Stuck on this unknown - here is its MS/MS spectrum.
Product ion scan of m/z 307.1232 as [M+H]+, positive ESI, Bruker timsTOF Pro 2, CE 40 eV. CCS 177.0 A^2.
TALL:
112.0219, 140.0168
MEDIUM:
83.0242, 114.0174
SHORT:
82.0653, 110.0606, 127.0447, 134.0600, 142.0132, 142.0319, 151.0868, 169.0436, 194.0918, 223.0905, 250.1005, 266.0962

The [M+H]+ assignment implies a neutral mass of 307.1232 - 1.0073 = 306.1159 Da.
Candidates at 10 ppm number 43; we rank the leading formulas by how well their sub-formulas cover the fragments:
C11H19FN4O3S -0.9 ppm, 98%
C14H18N4O2S +2.9 ppm, 98%
C12H23N2O3PS -2.5 ppm, 94%
C11H22N4O2S2 -8.1 ppm, 93%
Rather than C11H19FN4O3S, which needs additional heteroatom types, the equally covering C14H18N4O2S is selected (+2.9 ppm, RDBE 8).
With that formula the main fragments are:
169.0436 C7H9N2OS+, loss of C7H10N2O
140.0168 C6H6NOS+, loss of C8H13N3O
112.0219 C5H6NS+, loss of C9H13N3O2
83.0242 C3H3N2O+, loss of C11H16N2OS
Observed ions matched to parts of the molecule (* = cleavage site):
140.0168 *C(=O)c1cnc(CC)s1
112.0219 *c1cnc(CC)s1
83.0242 *c1nc(C)no1
It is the C14H18N4O2S compound drawn as CCc1ncc(C(=O)N2CCC(c3nc(C)no3)CC2)s1.
